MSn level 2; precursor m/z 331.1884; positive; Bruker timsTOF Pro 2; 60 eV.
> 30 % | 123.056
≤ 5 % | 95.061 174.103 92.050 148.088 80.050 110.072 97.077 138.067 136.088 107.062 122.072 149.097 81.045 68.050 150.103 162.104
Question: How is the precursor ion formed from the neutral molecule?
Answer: [M+H]+
Question: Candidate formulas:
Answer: C16H22N6O2 (+2.1 ppm), C12H27FN2O7 (+2.7 ppm), C11H22F4N6O (+6.1 ppm), C9H27N6O5P (+9.3 ppm), C14H21F3N6 (+9.5 ppm); 37 CHNOPSFCl formulas within 10 ppm
Question: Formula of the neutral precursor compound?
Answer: C16H22N6O2
Question: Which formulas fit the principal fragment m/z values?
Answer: 174.103 C10H12N3+, 123.056 C6H7N2O+, 95.061 C5H7N2+
Question: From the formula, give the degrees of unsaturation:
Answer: 9
Question: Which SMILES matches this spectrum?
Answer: n1c(C2CC2)n[nH]c1C1CCC(CNC(=O)c2c(C)cnn2C)O1
